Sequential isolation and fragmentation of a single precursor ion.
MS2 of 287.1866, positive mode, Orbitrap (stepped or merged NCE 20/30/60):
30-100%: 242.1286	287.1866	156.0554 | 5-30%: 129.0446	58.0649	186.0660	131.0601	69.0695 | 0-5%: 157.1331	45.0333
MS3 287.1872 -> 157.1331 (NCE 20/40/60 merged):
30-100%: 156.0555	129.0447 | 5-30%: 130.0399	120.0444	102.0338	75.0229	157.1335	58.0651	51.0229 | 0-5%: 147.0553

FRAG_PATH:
C16H23N4O+ -(C8H6N2)-> C8H17N2O+
adduct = [M+H]+
formula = C16H22N4O
smiles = CC(C)C(CN(C)C)NC(=O)c1nncc2ccccc12
